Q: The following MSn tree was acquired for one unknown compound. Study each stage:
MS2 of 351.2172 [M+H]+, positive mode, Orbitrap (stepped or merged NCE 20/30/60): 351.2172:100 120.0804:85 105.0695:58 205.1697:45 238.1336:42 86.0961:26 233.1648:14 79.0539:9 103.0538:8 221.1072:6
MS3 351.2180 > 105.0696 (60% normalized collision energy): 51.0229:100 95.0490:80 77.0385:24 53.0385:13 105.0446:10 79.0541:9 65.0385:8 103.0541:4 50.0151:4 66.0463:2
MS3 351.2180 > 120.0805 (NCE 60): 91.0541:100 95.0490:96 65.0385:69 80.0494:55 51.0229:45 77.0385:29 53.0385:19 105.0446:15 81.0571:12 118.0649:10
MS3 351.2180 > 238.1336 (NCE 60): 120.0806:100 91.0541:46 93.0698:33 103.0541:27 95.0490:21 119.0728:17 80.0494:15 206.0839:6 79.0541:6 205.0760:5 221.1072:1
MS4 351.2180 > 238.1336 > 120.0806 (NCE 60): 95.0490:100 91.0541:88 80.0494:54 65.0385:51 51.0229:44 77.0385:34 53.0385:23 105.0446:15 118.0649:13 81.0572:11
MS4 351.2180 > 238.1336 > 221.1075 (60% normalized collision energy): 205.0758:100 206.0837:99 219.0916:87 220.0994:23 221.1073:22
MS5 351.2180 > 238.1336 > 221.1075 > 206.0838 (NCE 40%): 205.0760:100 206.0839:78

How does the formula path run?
C21H27N4O+ -(C13H18N4O)-> C8H9+
C21H27N4O+ -(C13H17N3O)-> C8H10N+
C21H27N4O+ -(C6H11NO)-> C15H16N3+ -(C7H6N2)-> C8H10N+
C21H27N4O+ -(C6H11NO)-> C15H16N3+ -(H3N)-> C15H13N2+ -(CH3)-> C14H10N2+
Elemental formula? C21H26N4O. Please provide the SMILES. CC(C)(C)C(N)C(=O)NCc1cccc(Cn2cnc3ccccc32)c1.
